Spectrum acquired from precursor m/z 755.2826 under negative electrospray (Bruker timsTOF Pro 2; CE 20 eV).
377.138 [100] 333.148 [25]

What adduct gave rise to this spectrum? [2M-H]-
Molecular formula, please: C19H18N6O3
Identify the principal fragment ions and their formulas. 377.138 C19H17N6O3-, 333.148 C18H17N6O-
Identified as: 1-phenyl-5-[4-(pyrimidin-2-yl)piperazine-1-carbonyl]-1H-pyrazole-3-carboxylic acid
Which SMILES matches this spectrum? O=C(O)c1cc(C(=O)N2CCN(c3ncccn3)CC2)n(-c2ccccc2)n1
